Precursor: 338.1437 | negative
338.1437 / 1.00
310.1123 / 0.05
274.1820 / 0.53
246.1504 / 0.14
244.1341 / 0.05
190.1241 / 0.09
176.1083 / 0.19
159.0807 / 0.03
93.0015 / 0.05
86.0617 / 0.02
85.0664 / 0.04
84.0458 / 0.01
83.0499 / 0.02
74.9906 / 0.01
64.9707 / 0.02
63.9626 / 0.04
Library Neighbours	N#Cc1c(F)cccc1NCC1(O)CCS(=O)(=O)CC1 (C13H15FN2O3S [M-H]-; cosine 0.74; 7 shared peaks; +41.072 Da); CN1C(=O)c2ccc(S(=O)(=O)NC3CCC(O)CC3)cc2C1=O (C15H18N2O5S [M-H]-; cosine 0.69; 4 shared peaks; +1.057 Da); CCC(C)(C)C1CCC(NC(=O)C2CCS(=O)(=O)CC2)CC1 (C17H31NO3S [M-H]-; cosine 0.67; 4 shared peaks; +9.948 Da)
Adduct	[M-H]-
Formula	C17H25NO4S
Fragments	310.1123 C15H20NO4S-, 274.1820 C17H24NO2-, 246.1504 C15H20NO2-, 244.1341 C15H18NO2-, 190.1241 C12H16NO-, 176.1083 C11H14NO-, 93.0015 C2H5O2S-, 63.9626 O2S-
Smiles	CCc1ccc(CCC(=O)NCC2(O)CCS(=O)(=O)CC2)cc1
Name	3-(4-ethylphenyl)-N-[(4-hydroxy-1,1-dioxo-1lambda6-thian-4-yl)methyl]propanamide
Instrument	Bruker timsTOF Pro 2
Collision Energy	stepped 20/40/60 eV
Ccs	184.8
